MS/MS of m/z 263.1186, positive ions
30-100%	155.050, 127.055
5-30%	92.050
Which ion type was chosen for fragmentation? [M+H]+. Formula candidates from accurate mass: C17H14N2O (+2.7 ppm), C12H20FO3P (-8.0 ppm), C13H20ClFO2 (-8.6 ppm); 18 CHNOPSFCl formulas within 10 ppm. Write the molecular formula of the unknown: C17H14N2O. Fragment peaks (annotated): 155.050 C11H7O+; 127.055 C10H7+; 92.050 C6H6N+. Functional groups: amide, benzene ring, pyridine. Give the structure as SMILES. Cc1cccnc1NC(=O)c1ccc2ccccc2c1. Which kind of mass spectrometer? Bruker timsTOF Pro 2. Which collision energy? 40 eV. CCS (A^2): 160.1.
